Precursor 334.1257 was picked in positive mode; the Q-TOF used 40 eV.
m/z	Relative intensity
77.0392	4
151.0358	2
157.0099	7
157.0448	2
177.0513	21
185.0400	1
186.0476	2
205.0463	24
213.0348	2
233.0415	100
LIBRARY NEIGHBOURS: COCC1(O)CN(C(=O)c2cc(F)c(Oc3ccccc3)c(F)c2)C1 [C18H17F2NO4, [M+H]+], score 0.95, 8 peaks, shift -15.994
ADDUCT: [M+H]+
FORMULA: C18H17F2NO3
FRAGMENTS: 233.0415 C13H7F2O2+, 205.0463 C12H7F2O+, 177.0513 C11H7F2+, 157.0099 C7H3F2O2+
SMILES: O=C(NCC1(O)CCC1)c1cc(F)c(Oc2ccccc2)c(F)c1
